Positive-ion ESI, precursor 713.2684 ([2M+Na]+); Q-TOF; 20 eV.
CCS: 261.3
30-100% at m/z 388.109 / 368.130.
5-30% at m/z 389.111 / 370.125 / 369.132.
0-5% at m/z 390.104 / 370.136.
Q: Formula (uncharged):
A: C19H23NO3S
